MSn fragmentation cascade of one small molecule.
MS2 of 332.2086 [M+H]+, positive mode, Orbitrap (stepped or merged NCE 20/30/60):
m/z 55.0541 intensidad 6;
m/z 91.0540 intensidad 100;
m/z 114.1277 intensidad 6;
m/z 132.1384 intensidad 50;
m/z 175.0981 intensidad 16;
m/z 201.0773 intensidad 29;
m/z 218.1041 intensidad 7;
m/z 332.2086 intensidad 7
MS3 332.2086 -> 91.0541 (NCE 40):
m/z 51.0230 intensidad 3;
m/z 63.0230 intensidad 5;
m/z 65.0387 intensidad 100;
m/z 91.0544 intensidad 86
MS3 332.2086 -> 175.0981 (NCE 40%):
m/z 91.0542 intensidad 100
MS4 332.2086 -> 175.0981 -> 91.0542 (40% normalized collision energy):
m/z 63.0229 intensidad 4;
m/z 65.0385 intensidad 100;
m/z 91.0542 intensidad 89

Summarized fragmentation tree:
C17H26N5O2+ -(C10H19N5O2)-> C7H7+
C17H26N5O2+ -(C8H15NO2)-> C9H11N4+ -(C2H4N4)-> C7H7+
FORMULA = C17H25N5O2
SMILES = CCC(CC)(CO)CNC(=O)Nc1ncn(Cc2ccccc2)n1
